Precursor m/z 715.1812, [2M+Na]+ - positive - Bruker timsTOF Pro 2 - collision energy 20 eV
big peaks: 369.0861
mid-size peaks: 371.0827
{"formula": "C15H17F3N2O2S", "rdbe": "7"}
